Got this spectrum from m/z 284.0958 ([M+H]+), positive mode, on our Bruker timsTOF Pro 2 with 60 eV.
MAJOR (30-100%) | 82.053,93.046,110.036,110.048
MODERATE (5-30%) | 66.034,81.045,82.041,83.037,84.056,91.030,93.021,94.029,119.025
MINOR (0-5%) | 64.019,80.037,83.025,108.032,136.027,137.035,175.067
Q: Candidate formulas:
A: C11H11F2N5O2 (+1.6 ppm), C10H18FNO5S (-1.6 ppm), C11H19F2NOS2 (+3.2 ppm), C7H18N5O3PS (+6.1 ppm); 25 CHNOPSFCl formulas within 10 ppm
Q: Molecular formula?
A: C11H11F2N5O2
Q: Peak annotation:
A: 82.053 C4H6N2+; 82.041 C3H4N3+; 66.034 C4H4N+
Q: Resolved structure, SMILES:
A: c1(OCC(F)F)cccc(NC(=O)Nc2cn[nH]c2)n1
